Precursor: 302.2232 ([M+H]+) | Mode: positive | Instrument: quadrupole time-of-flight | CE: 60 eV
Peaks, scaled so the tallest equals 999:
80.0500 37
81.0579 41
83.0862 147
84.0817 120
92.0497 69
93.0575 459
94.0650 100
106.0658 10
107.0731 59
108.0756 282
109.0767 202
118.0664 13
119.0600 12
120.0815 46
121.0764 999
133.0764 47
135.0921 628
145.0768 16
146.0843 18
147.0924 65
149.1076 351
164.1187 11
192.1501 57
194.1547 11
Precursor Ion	C18H28N3O+
Fragments	149.1076 C9H13N2+, 135.0921 C8H11N2+, 121.0764 C7H9N2+, 109.0767 C6H9N2+, 94.0650 C6H8N+, 93.0575 C6H7N+, 84.0817 C5H10N+, 83.0862 C6H11+
Formula	C18H27N3O
Groups	amide; aniline nitrogen; pyridine
Smiles	Cc1cc(N2CCCN(C(=O)CC3CCCC3)CC2)ccn1
